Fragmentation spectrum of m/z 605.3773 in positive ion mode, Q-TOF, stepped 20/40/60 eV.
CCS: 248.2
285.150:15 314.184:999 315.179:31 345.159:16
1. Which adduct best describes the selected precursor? [2M+Na]+
2. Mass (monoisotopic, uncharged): 291.1947
3. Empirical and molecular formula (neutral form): C16H25N3O2
4. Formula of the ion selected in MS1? C32H50N6NaO4+
5. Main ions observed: 314.184 C16H25N3NaO2+
6. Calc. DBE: 6
